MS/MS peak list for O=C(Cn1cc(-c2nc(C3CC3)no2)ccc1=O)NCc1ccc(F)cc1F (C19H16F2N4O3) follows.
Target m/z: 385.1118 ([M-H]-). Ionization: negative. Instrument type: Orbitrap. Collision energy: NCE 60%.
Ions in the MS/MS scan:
| Ion m/z | Relative intensity [%] | annotation |
| ---: | ---: | ---: |
| 41.9980 | 100 | CNO- |
| 66.0343 | 20 | C4H4N- |
| 94.0292 | 4 | C5H4NO- |
| 96.0448 | 6 | C5H6NO- |
| 106.0291 | 8 | C6H4NO- |
| 107.0245 | 4 | C5H3N2O- |
| 119.0244 | 5 | C6H3N2O- |
| 122.0242 | 5 |  |
| 132.0685 | 6 |  |
| 135.0193 | 18 |  |
| 149.0346 | 4 | C7H5N2O2- |
| 159.0555 | 13 |  |
| 160.0507 | 4 | C8H6N3O- |
| 160.0635 | 13 |  |
| 161.0711 | 16 |  |
| 163.0504 | 5 | C8H7N2O2- |
| 174.0664 | 4 | C9H8N3O- |
| 188.0581 | 32 | C10H8N2O2- |
| 189.0660 | 10 |  |
| 202.0610 | 11 | C10H8N3O2- |
